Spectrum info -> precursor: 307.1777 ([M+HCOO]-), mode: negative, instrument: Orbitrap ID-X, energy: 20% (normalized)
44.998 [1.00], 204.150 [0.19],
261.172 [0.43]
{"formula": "C14H22N4O", "smiles": "CNC(=O)Nc1cnc(N2CCCCC2C)c(C)c1"}
